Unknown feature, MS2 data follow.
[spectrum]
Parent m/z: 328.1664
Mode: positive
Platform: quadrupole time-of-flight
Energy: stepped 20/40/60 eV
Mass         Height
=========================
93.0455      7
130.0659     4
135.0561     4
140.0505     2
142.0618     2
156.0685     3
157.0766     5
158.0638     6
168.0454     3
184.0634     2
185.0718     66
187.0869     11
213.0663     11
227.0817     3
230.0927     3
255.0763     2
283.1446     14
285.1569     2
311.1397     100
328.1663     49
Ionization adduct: [M+H]+. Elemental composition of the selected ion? C18H22N3O3+. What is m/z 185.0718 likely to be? C11H9N2O+. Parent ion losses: H3N (ammonia) to 311.1397; CH3NO (formamide (or NH3 + CO)) to 283.1446. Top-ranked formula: C18H21N3O3. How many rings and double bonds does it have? 10. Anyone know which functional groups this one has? amide, benzene ring, pyridine. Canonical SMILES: CC(C)(C)CC(=O)Nc1ccc(Oc2cccc(C(N)=O)c2)nc1.
